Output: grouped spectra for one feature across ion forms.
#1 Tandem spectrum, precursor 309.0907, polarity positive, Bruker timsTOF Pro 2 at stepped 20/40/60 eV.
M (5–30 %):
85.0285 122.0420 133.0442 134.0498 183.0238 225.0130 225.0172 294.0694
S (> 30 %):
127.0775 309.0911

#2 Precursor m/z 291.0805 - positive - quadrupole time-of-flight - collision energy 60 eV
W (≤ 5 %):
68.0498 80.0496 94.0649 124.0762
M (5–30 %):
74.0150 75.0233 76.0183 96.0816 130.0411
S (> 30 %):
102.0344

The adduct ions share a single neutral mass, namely 308.0834 from 309.0907 as [M+H]+, 308.0838 from 291.0805 as [M+H-H2O]+.
Formula: C14H16N2O4S
Fragments: from the [M+H]+ precursor, 294.0694 C13H14N2O4S+, 183.0238 C7H7N2O2S+, 127.0775 C7H11O2+, 85.0285 C4H5O2+
Smiles: N#Cc1ccccc1S(=O)(=O)N1CCCC1CCC(=O)O
